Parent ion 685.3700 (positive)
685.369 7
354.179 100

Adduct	[2M+Na]+
Neutral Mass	331.1896
Formula	C18H25N3O3
Instrument	Bruker timsTOF Pro 2
Collision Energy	20 eV
Ccs	268.0
